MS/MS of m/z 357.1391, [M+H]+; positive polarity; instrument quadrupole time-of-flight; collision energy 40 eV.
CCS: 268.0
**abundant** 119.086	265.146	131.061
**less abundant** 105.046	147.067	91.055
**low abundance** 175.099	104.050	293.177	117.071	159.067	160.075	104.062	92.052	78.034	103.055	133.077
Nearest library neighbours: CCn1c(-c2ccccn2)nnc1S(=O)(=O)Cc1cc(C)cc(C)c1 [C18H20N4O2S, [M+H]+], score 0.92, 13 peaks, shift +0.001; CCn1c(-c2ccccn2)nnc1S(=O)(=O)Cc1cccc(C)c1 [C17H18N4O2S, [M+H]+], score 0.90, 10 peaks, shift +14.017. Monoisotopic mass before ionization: 356.1307. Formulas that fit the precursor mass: C23H17FN2O (-1.9 ppm), C18H20N4O2S (+3.2 ppm), C15H22Cl2N6 (+9.9 ppm); 84 CHNOPSFCl formulas within 10 ppm. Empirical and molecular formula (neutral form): C18H20N4O2S. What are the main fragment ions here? 175.099 C9H11N4+; 147.067 C7H7N4+; 119.086 C9H11+; 91.055 C7H7+. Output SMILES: C(c1ccc(C)c(C)c1)S(=O)(=O)c1nnc(-c2ccccn2)n1CC.
